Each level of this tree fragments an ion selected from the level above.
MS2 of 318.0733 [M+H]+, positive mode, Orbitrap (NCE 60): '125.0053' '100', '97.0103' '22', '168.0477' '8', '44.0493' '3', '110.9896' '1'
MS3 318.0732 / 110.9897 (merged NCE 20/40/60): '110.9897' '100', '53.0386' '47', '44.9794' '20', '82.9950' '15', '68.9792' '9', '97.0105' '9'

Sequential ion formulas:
C15H16N3OS2+, minus C10H13N3S gives C5H3OS+
Question: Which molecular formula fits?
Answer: C15H15N3OS2
Question: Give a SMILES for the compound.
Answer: Cc1csc(C(=O)NCC(c2ccsc2)n2cccn2)c1
